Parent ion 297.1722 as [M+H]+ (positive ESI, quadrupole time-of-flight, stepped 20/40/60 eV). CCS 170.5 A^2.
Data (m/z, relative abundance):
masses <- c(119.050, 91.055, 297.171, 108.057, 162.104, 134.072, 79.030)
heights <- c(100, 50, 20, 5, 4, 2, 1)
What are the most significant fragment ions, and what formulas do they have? 162.104 C9H12N3+, 119.050 C8H7O+, 108.057 C5H6N3+, 91.055 C7H7+
Top-ranked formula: C17H20N4O
What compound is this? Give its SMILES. Cc1ccccc1C(=O)NC1CCN(c2cnccn2)CC1
